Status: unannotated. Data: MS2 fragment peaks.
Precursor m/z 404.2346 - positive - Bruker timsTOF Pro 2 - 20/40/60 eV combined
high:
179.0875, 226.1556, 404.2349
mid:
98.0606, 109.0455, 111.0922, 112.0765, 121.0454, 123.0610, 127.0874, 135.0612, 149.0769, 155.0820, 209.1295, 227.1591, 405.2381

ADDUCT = [M+H]+
FORMULA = C22H30FN3O3
SMILES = O=C(NC1(c2ccc(F)cc2)CCOCC1)C1CCN(C(=O)N2CCCC2)CC1
